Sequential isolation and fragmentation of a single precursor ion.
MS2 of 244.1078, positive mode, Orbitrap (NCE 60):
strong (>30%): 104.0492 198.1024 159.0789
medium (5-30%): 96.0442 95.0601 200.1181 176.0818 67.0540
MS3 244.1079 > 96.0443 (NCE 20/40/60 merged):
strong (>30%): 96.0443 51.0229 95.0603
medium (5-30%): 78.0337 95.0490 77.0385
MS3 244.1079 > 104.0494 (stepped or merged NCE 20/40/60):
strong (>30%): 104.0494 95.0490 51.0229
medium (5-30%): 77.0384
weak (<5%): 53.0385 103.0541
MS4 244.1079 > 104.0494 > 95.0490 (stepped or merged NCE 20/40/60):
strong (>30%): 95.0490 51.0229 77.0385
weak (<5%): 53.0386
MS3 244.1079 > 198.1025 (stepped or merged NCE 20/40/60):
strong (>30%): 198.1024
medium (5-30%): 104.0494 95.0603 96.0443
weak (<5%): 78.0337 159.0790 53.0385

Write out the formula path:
C13H14N3O2+ -(CH2O2)-> C12H12N3+
{"adduct": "[M+H]+", "formula": "C13H13N3O2", "smiles": "O=C(O)C1CCc2nnc(-c3ccccc3)n2C1"}
